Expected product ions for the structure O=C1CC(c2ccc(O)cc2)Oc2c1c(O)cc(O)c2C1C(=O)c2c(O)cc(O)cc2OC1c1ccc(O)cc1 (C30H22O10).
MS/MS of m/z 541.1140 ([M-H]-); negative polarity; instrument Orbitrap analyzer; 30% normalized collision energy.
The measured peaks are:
107.0136 4
125.0244 100
151.0036 78
295.0234 20
309.0386 5
389.1011 11
415.0800 64
